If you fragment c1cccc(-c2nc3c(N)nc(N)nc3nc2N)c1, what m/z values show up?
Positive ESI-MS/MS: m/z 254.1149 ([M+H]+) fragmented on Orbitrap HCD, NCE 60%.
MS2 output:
mid (5-30%): 143.0605 254.1152 [C12H12N7+] 210.0778 212.0934
high (above 30% of base peak): 237.0887 [C12H9N6+] 104.0495 195.0667 168.0558
